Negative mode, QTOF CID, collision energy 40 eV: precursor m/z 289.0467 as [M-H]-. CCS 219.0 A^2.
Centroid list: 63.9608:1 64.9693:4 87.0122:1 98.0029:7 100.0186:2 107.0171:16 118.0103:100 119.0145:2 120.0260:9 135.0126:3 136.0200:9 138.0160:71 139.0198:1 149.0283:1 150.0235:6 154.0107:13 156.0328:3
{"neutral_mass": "290.0537", "precursor_ion": "C11H11F2N2O3S-", "fragments": "138.0160 C7H2F2N-; 118.0103 C7HFN-; 107.0171 C3H7O2S-", "formula": "C11H12F2N2O3S", "rdbe": "6", "groups": "alcohol, nitrile, sulfonamide, benzene ring, aryl fluoride", "smiles": "CCC(CO)NS(=O)(=O)c1c(F)cc(C#N)cc1F"}
